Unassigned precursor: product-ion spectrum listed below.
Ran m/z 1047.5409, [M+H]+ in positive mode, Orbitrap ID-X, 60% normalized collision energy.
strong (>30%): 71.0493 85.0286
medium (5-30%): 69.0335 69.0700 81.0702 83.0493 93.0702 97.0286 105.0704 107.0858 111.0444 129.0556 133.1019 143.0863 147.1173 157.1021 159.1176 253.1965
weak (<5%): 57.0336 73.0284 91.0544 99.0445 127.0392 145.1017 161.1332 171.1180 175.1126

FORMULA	C51H82O22
NP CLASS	Terpenoids / Steroids / Spirostane steroids
GROUPS	alcohol; glycoside; steroid-type tetracycle
SMILES	C12CC3OC4(CCC(C)CO4)C(C)C3C1(C)CCC1C2CC=C2CC(OC3OC(CO)C(OC4OC(CO)C(O)C(OC5OC(CO)C(O)C(O)C5O)C4O)C(O)C3OC3OC(C)C(O)C(O)C3O)CCC21C
NAME	Zingiberen newsaponin
